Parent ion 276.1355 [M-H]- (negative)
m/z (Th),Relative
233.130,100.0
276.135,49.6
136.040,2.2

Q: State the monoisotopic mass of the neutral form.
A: 277.1426
Q: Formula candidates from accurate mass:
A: C14H19N3O3 (+0.5 ppm), C12H21F2N3S (+1.3 ppm), C9H20ClN7O (+3.6 ppm), C12H16FN7 (-8.5 ppm); 12 CHNOPSFCl formulas within 10 ppm
Q: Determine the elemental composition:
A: C14H19N3O3
Q: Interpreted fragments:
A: 233.130 C13H17N2O2-
Q: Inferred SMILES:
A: CC1(C)COCCN1C(=O)c1cccc(NC(N)=O)c1
Q: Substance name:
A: [3-(3,3-dimethylmorpholine-4-carbonyl)phenyl]urea
Q: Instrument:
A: Bruker timsTOF Pro 2
Q: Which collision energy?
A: 20 eV
Q: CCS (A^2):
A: 166.6
